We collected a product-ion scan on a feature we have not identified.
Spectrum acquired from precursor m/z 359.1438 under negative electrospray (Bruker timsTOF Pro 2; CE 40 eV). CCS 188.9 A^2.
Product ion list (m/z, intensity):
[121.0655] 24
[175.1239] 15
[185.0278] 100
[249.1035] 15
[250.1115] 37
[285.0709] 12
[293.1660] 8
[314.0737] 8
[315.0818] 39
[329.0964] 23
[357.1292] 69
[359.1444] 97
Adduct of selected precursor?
[M-H]-
Give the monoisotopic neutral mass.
360.1508
Precursor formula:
C19H23N2O3S-
Peak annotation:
329.0964 C17H17N2O3S-; 315.0818 C16H15N2O3S-; 185.0278 C8H9O3S-; 175.1239 C11H15N2-; 121.0655 C8H9O-
The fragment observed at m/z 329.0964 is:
C17H17N2O3S-
From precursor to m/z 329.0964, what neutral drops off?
C2H6
Formula:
C19H24N2O3S
Ring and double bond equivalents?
9
Groups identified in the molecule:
methoxy; tertiary amine; aniline nitrogen; sulfonamide; benzene ring
Give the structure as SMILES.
C(CC)N1Cc2cccc(NS(=O)(=O)c3cccc(COC)c3)c2C1
What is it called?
3-(methoxymethyl)-N-(2-propyl-2,3-dihydro-1H-isoindol-4-yl)benzene-1-sulfonamide
